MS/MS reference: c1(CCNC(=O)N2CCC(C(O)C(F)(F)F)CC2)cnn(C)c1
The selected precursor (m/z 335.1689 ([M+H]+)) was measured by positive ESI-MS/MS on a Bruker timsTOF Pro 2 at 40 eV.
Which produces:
strong (>30%): 129.052 149.058 172.058 184.095
medium (5-30%): 85.046 99.061 109.045 109.077 127.036 150.053 152.083 168.064 210.074
weak (<5%): 79.055 97.045 117.052 152.051 166.085 167.068 192.064
